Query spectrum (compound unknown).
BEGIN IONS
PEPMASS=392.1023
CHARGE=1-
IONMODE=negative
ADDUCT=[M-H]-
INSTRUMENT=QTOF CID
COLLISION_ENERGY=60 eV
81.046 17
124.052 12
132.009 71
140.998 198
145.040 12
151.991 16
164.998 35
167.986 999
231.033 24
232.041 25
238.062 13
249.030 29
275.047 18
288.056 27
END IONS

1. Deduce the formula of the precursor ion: C18H19ClN3O5-
2. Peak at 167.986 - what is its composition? C7H3ClNO2-
3. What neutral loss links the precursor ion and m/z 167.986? C11H16N2O3
4. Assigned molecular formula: C18H20ClN3O5
5. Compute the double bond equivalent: 10
6. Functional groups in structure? carboxylic acid; amide; benzene ring; pyrazole; aryl chloride
7. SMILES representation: Cc1cc(C(=O)Nc2ccc(OCC(=O)O)c(Cl)c2)n(C2CCOCC2)n1
8. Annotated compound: 2-{2-chloro-4-[3-methyl-1-(oxan-4-yl)-1H-pyrazole-5-amido]phenoxy}acetic acid
